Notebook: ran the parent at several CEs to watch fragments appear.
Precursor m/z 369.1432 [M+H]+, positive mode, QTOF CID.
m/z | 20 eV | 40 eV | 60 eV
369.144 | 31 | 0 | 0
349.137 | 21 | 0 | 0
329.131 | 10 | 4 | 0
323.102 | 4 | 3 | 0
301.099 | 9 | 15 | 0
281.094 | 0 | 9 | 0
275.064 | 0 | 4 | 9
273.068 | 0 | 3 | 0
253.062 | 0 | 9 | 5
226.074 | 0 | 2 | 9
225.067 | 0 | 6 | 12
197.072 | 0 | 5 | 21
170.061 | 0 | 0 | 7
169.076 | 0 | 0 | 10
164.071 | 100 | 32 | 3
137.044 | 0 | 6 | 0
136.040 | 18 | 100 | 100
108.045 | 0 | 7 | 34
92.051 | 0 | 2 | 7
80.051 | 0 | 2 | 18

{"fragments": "349.137 C18H19F2N2O3+, 301.099 C16H14FN2O3+", "formula": "C18H19F3N2O3", "smiles": "CCOc1ccc(NC(=O)c2ccc(C)nc2OCC)c(C(F)(F)F)c1"}
